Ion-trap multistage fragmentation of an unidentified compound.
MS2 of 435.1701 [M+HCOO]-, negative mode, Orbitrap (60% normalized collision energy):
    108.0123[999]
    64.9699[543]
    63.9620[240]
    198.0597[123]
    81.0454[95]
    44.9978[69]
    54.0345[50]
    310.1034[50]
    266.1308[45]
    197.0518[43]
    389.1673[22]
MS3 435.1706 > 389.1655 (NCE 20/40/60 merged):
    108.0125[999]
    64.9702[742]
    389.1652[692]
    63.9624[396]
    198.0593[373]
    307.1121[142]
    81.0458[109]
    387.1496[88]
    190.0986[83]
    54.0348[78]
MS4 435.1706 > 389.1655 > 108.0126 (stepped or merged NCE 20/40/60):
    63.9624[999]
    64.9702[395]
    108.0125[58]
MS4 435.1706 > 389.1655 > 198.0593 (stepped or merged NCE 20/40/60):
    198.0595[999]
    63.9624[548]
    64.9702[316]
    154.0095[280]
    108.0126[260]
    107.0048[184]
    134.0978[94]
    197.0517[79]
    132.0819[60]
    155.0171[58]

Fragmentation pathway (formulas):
C20H27N4O5S- -(CH2O2)-> C19H25N4O3S- -(C17H19N3O)-> C2H6NO2S-
C20H27N4O5S- -(CH2O2)-> C19H25N4O3S- -(C10H13N3O)-> C9H12NO2S-
- What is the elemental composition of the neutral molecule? C19H26N4O3S
- Connectivity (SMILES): N(CC)S(=O)(=O)c1ccc(C)c(C(=O)N2CCCCC2c2ccnn2C)c1
